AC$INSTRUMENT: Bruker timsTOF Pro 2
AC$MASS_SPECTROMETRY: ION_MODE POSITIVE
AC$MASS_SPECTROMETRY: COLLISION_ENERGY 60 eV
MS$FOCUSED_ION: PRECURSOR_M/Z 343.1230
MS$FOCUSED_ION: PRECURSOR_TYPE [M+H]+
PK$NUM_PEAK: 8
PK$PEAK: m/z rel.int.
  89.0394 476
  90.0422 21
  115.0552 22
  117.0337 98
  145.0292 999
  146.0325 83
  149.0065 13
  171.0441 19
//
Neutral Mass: 342.1150
Precursor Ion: C17H19N4O2S+
Fragments: 145.0292 C9H5O2+; 117.0337 C8H5O+; 89.0394 C7H5+
Formula: C17H18N4O2S
Groups: amide, aniline nitrogen, benzene ring, piperazine, furan
Name: 1-(1-benzofuran-3-carbonyl)-4-(3-ethyl-1,2,4-thiadiazol-5-yl)piperazine
Smiles: CCc1nsc(N2CCN(C(=O)c3coc4ccccc34)CC2)n1
